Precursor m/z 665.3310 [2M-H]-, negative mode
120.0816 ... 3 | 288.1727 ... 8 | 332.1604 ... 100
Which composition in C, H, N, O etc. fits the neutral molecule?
C17H23N3O4
Label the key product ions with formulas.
332.1604 C17H22N3O4-; 288.1727 C16H22N3O2-; 120.0816 C8H10N-
RDBE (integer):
8
Best-matching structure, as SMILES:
CC(C)(C(=O)NC1CCCCN(CC(=O)O)C1=O)c1cccnc1
Instrument:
Bruker timsTOF Pro 2
CE:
stepped 20/40/60 eV
Collision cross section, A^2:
255.8
